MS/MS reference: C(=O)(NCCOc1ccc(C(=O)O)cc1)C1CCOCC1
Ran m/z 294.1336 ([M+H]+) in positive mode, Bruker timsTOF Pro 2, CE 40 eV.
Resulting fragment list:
65.0383 3 C5H5+
67.0547 24 C5H7+
69.0338 4 C4H5O+
85.0650 33 C5H9O+
93.0338 7 C6H5O+
94.0650 9 C6H8N+
95.0487 11 C6H7O+
112.0758 19 C6H10NO+
121.0288 100 C7H5O2+
137.0616 3 C8H9O2+
138.0921 4 C8H12NO+
156.1022 59 C8H14NO2+
